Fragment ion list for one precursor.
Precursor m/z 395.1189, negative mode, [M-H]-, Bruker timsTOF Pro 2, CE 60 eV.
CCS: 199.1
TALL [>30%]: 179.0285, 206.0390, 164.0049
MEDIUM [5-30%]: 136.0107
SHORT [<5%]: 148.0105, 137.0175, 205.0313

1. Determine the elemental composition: C20H20N4O3S
2. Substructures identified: amide; benzene ring; thiazole
3. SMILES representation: CC(=O)Nc1ccc2nc(NC(=O)CCNC(=O)Cc3ccccc3)sc2c1
